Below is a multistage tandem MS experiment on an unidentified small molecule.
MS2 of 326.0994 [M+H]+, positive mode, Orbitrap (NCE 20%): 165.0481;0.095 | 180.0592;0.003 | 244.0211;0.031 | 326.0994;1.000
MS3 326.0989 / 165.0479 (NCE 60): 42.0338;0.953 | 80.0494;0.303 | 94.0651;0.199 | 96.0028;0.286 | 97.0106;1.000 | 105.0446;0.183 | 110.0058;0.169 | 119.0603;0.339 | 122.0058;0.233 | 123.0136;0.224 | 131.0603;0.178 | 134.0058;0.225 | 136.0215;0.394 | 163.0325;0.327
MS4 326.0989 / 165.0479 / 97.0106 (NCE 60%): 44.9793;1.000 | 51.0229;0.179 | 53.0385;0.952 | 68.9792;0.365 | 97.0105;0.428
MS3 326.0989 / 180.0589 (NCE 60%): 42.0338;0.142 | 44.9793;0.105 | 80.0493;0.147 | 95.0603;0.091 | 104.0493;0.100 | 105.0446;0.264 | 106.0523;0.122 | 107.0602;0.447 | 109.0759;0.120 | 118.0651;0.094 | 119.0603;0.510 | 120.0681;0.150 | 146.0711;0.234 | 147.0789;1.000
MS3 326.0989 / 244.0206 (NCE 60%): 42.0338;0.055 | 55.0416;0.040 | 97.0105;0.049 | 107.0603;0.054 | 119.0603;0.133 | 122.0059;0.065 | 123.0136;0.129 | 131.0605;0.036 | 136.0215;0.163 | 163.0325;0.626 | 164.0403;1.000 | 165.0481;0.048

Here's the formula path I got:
C14H20N3O2S2+, minus C6H11NO2S gives C8H9N2S+
C14H20N3O2S2+, minus C6H10 gives C8H10N3O2S2+
formula	C14H19N3O2S2
smiles	Cn1nccc1-c1csc(S(=O)(=O)NC2CCCCC2)c1
name	N-CYCLOHEXYL-4-(1-METHYL-1H-PYRAZOL-5-YL)THIOPHENE-2-SULFONAMIDE
